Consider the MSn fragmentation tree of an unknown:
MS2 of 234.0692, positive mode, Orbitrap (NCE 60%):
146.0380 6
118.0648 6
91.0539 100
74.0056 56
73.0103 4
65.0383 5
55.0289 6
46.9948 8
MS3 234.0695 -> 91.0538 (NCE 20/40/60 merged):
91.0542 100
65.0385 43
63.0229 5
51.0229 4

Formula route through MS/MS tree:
C11H12N3OS+ -(C4H5N3OS)-> C7H7+
- Adduct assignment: [M+H]+
- What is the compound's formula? C11H11N3OS
- 2D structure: CSc1nc(=O)c(Cc2ccccc2)n[nH]1
